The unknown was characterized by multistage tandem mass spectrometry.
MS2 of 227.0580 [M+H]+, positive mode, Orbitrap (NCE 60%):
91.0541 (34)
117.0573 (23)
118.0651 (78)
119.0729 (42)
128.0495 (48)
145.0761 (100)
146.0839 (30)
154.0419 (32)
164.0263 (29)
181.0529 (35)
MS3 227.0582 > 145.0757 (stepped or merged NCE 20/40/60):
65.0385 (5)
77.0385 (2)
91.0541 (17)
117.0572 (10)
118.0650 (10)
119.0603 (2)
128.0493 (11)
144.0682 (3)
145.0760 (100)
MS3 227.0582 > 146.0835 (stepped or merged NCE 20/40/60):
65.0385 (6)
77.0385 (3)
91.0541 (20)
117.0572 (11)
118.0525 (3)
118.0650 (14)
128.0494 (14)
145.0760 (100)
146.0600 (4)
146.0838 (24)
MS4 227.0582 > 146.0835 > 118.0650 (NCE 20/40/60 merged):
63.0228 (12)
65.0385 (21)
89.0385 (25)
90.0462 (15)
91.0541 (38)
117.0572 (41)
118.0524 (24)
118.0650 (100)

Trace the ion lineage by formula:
C10H12ClN2O2+ -(CH3ClO2)-> C9H9N2+
C10H12ClN2O2+ -(CH2ClO2)-> C9H10N2+ -(CH2N)-> C8H8N+
What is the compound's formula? C10H11ClN2O2. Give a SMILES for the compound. O=C(O)c1ccc(Cl)c(N2CCCC2)n1.
